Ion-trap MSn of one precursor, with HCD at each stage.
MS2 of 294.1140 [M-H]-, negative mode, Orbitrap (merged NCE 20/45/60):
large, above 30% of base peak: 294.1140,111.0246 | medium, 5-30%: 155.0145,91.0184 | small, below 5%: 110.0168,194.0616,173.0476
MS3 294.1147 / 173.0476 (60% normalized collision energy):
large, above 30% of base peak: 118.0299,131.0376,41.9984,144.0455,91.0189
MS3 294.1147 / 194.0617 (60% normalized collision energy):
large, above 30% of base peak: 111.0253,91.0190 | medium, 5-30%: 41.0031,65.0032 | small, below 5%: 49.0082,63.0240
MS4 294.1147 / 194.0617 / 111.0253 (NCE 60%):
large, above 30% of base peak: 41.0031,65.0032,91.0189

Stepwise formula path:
C15H17FNO4-, minus C5H10FO2 gives C10H7NO2-
C15H17FNO4-, minus C2H9FO3 gives C13H8NO-
- Top-ranked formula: C15H18FNO4
- Any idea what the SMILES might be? CC1CN(C(=O)c2c(O)cccc2F)CC2(CCOC2)O1
